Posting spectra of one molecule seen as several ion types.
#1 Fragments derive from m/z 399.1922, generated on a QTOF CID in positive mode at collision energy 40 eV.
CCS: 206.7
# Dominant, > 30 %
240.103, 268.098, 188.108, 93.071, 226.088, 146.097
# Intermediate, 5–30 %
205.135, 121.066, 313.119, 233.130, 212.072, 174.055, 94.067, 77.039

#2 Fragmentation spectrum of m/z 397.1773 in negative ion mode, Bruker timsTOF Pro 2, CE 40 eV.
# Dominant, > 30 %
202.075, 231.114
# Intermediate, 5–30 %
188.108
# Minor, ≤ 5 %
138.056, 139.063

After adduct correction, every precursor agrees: 398.1849 from 399.1922 as [M+H]+, 398.1846 from 397.1773 as [M-H]-.
Neutral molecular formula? C22H26N2O5
Fragment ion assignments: from the [M-H]- precursor, 231.114 C13H15N2O2-, 202.075 C11H10N2O2-, 188.108 C12H14NO-
Structure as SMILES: c1cc(NC(=O)C2(C(=O)O)CC3(CCC3)C2)ccc1C1(CC)CCC(=O)NC1=O
What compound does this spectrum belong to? 2-{[4-(3-ethyl-2,6-dioxopiperidin-3-yl)phenyl]carbamoyl}spiro[3.3]heptane-2-carboxylic acid
